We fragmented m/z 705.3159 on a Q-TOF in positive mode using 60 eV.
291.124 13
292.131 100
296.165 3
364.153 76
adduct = [2M+Na]+
formula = C20H23NO4
fragments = 292.131 C17H19NNaO2+
smiles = Cc1ccc(C(C)C(=O)Nc2ccc(C)c(OC(C)C(=O)O)c2)cc1
